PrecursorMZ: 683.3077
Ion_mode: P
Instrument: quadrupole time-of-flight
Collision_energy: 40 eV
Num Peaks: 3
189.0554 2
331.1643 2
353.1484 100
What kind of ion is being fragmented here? [2M+Na]+
Which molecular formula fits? C18H22N2O4
How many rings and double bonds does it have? 9
What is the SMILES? COc1ccc2oc(C)c(C(=O)N3CCCN(C(C)=O)CC3)c2c1
